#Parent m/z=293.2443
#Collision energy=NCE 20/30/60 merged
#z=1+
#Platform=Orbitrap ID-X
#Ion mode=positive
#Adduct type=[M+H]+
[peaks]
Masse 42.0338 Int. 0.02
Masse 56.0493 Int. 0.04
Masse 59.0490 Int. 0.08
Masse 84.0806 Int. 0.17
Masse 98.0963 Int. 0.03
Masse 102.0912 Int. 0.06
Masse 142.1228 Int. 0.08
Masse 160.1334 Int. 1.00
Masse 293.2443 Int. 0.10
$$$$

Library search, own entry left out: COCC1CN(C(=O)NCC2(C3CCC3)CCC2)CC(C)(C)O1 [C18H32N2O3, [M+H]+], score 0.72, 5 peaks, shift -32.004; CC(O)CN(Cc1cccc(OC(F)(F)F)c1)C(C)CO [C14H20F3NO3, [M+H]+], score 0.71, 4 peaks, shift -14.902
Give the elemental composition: C14H32N2O4
Fragmentation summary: 160.1334 C8H18NO2+; 84.0806 C5H10N+; 59.0490 C3H7O+
Q: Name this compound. N,N,N',N'-Tetrakis(2-hydroxypropyl)ethylenediamine
Identify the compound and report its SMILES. CC(O)CN(CCN(CC(C)O)CC(C)O)CC(C)O
